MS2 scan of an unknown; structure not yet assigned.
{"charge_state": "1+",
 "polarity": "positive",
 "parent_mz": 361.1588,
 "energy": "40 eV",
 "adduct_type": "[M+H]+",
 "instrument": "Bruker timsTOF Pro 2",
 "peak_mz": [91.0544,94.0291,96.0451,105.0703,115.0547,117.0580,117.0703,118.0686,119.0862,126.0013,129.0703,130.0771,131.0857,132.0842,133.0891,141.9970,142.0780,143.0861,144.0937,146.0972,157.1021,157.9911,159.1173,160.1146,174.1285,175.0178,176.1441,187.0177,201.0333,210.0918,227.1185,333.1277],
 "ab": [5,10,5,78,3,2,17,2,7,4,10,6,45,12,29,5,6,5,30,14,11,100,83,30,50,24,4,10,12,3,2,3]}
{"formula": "C19H24N2O3S", "smiles": "CCOc1ccncc1S(=O)(=O)N1CC(c2ccc(C)cc2)CC1C"}
